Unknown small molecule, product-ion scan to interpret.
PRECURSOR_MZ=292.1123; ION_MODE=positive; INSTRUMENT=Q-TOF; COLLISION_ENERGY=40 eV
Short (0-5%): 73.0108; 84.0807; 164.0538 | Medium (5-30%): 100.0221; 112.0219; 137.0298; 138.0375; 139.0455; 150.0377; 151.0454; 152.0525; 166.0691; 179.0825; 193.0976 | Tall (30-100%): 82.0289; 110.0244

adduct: [M+H]+
neutral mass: 291.1041
formula: C14H17N3O2S
rdbe: 8
smiles: c1(C)cc(C(=O)N2CCCCC2c2nc(C)cs2)on1
